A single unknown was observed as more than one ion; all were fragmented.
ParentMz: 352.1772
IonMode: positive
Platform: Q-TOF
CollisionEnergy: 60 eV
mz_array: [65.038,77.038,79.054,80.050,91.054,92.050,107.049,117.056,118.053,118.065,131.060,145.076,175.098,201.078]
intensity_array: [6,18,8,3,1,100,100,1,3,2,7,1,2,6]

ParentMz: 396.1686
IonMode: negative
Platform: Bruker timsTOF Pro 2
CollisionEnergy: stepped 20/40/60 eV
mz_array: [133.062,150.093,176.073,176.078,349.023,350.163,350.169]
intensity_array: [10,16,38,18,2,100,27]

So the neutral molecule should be 351.1699 from 352.1772 as [M+H]+; 351.1704 from 396.1686 as [M+HCOO]-.
Formula: C19H21N5O2
Fragments: from the [M+HCOO]- precursor, 350.163 C19H20N5O2-; 176.073 C10H10NO2-; 150.093 C9H12NO-
Smiles: c1ccnc(Cn2ccc(NC(=O)NC(C)Cc3cccc(O)c3)n2)c1
